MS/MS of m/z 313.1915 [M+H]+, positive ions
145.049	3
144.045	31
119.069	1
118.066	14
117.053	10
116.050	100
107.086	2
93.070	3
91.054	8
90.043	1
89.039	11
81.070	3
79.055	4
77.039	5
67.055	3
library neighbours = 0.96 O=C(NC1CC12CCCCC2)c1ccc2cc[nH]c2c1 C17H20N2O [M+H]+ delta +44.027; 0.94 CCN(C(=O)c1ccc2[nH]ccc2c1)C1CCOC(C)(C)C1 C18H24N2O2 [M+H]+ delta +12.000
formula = C19H24N2O2
fragments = 144.045 C9H6NO+; 118.066 C8H8N+; 116.050 C8H6N+
diagnostic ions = 77.039 = phenyl
name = N-{1-oxaspiro[5.5]undecan-4-yl}-1H-indole-4-carboxamide
smiles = O=C(NC1CCOC2(CCCCC2)C1)c1cccc2[nH]ccc12
instrument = Bruker timsTOF Pro 2
collision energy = 60 eV
ccs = 175.9
